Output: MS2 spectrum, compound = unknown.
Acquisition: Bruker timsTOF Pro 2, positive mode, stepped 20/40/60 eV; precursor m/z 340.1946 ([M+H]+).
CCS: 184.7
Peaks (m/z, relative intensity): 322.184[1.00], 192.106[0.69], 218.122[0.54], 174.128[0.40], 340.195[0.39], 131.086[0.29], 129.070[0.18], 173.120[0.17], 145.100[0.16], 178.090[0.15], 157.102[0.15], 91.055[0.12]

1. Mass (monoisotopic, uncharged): 339.1868
2. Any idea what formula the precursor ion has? C18H30NO3S+
3. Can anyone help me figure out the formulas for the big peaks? 322.184 C18H28NO2S+, 218.122 C10H20NO2S+, 192.106 C8H18NO2S+, 174.128 C12H16N+, 131.086 C10H11+
4. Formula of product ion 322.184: C18H28NO2S+
5. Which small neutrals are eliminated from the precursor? H2O (water) to 322.184
6. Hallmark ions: 91.055 = benzyl/tropylium
7. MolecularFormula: C18H29NO3S
8. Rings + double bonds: 5
9. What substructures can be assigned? alcohol; sulfonamide; benzene ring; piperidine
10. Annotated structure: CC(C)(C)CCS(=O)(=O)N1CCC(c2ccccc2)C(CO)C1
